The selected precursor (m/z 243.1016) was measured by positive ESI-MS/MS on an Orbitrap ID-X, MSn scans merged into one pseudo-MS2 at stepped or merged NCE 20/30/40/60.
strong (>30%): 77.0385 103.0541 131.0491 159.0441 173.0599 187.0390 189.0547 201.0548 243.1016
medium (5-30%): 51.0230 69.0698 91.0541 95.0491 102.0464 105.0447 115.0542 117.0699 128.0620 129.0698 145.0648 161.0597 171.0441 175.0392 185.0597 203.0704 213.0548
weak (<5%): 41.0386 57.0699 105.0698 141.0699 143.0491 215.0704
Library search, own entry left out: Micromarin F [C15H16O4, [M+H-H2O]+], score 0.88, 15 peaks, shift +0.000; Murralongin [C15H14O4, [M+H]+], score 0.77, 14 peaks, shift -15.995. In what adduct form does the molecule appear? [M+H-H2O]+. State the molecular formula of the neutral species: C15H16O4. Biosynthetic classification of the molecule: Shikimates and Phenylpropanoids; Coumarins; Simple coumarins. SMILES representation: C(O)(Cc1c(OC)ccc2ccc(=O)oc12)C(=C)C. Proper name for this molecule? Auraptenol. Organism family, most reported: Rutaceae.
